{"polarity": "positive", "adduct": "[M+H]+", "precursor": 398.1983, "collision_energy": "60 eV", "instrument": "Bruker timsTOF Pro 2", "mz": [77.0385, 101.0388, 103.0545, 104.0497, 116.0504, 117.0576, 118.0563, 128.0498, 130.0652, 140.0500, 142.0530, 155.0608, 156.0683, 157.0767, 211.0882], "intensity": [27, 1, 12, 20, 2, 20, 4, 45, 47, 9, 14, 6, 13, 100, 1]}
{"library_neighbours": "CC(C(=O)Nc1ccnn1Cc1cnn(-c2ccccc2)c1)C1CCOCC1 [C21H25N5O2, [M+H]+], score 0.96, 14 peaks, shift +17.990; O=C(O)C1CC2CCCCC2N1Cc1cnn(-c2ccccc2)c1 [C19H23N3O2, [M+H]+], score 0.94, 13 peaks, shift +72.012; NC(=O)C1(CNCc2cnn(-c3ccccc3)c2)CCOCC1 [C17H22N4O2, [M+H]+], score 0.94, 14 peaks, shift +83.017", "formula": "C24H23N5O", "fragments": "157.0767 C10H9N2+; 128.0498 C9H6N+; 77.0385 C6H5+", "diagnostic_ions": "77.0385 = phenyl", "smiles": "c1c(C2CC2)nn(-c2ccccc2)c1C(=O)N(C)Cc1cnn(-c2ccccc2)c1", "name": "3-cyclopropyl-N-methyl-1-phenyl-N-[(1-phenyl-1H-pyrazol-4-yl)methyl]-1H-pyrazole-5-carboxamide"}
